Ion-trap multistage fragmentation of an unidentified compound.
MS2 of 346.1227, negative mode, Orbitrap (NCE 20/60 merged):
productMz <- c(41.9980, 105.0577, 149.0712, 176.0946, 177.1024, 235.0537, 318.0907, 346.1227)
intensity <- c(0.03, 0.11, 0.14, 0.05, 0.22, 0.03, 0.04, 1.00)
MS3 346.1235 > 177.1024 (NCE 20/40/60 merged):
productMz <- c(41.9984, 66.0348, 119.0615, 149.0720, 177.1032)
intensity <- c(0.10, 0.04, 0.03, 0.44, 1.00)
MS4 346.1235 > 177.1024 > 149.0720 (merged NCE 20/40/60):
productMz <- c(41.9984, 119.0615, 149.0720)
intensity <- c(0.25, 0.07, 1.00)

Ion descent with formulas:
C17H20N3O3S- -(C7H7NO2S)-> C10H13N2O- -(C2H4)-> C8H9N2O-
Give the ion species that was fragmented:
[M-H]-
Molecular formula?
C17H21N3O3S
Predicted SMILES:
O=C1c2cc(S(=O)(=O)Nc3cccc(C)c3)cn2CCCN1CC
What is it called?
2-ETHYL-N-(3-METHYLPHENYL)-1-OXO-1H,2H,3H,4H,5H-PYRROLO[1,2-A][1,4]DIAZEPINE-8-SULFONAMIDE
